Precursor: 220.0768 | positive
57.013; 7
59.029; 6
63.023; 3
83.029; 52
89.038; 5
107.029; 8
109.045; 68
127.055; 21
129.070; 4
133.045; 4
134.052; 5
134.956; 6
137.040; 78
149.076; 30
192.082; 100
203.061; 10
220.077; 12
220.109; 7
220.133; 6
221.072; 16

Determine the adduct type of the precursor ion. [M+H-H2O]+. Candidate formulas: C12H12FNO3 (-0.1 ppm), C9H17Cl2N3 (+0.6 ppm), C10H14F3NS (+0.8 ppm), C15H11NO2 (+4.7 ppm), C9H13F2NO4 (-5.0 ppm); 8 CHNOPSFCl formulas within 5 ppm. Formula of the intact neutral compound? C12H12FNO3. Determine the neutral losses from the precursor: CO (carbon monoxide) to 192.082. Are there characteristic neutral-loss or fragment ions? 109.045 = fluorobenzyl. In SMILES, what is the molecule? Cc1cc(F)cc(C(=O)NC2(C(=O)O)CC2)c1. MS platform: Orbitrap ID-X, MSn scans merged into one pseudo-MS2. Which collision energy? NCE 20/30/40/60 merged.
